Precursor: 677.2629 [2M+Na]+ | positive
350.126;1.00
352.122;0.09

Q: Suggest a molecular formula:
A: C13H21N5O3S
Q: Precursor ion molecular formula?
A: C26H42N10NaO6S2+
Q: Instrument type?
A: Bruker timsTOF Pro 2
Q: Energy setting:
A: 40 eV
Q: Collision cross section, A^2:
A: 263.7
